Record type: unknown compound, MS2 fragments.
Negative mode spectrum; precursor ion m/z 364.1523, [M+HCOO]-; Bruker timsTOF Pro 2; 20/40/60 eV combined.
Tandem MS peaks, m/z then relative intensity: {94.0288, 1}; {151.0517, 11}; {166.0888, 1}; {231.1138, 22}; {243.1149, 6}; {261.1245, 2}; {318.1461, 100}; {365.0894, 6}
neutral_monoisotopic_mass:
319.1532
Formula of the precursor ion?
C17H22N3O6-
Interpreted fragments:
318.1461 C16H20N3O4-, 243.1149 C14H15N2O2-, 231.1138 C13H15N2O2-, 151.0517 C7H7N2O2-
m/z 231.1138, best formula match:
C13H15N2O2-
What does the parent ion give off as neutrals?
CH2O2 (formic acid from the adduct) to 318.1461
Assigned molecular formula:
C16H21N3O4
Calculate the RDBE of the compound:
8
Groups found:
amide; methoxy; pyridine; pyrrolidine
Which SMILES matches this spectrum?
CNC(=O)C12CCOCC1CN(C(=O)c1cc(OC)ccn1)C2
